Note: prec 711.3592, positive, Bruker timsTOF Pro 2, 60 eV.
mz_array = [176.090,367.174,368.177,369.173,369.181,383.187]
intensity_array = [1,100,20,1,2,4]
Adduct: [2M+Na]+
Formula: C18H24N4O3
Rdbe: 9
